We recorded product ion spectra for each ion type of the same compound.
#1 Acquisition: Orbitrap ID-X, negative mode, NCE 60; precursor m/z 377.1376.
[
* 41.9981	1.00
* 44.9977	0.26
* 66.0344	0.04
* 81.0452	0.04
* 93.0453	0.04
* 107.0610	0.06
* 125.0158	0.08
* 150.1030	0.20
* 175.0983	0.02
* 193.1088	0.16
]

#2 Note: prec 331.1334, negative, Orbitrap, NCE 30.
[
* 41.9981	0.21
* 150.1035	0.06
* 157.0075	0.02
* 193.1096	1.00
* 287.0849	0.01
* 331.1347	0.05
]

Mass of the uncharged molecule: 332.1394 from 377.1376 as [M+HCOO]-, 332.1407 from 331.1334 as [M-H]-.
Which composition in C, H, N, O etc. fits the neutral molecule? C17H21ClN4O
Major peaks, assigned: from the [M-H]- precursor, 193.1096 C9H13N4O-; 150.1035 C8H12N3-; 41.9981 CNO-
Structure, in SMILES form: CN1CCCC1c1cc(C(=O)NCCc2ccc(Cl)cc2)n[nH]1
